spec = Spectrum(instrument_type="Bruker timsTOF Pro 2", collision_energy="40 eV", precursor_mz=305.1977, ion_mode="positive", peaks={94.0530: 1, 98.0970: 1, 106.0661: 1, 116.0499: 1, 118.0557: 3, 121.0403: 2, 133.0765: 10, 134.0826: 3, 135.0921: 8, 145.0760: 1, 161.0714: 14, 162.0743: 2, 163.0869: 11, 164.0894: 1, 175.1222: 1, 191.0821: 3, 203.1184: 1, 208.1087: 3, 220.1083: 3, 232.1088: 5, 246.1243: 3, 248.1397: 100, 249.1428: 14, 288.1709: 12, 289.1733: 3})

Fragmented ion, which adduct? [M+H]+
What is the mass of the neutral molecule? 304.1899
Can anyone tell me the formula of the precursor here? C16H25N4O2+
Peak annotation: 288.1709 C16H22N3O2+; 248.1397 C13H18N3O2+; 161.0714 C9H9N2O+
Q: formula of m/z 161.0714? C9H9N2O+
Neutral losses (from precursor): H3N (ammonia) to 288.1709
What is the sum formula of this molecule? C16H24N4O2
Total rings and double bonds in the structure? 7
Please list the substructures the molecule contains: amide, secondary amine, pyridine, piperazine, morpholine
Which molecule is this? 4-{2-[(3R,5S)-3,5-dimethylpiperazin-1-yl]pyridine-4-carbonyl}morpholine
Propose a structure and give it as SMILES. CC1CN(c2cc(C(=O)N3CCOCC3)ccn2)CC(C)N1
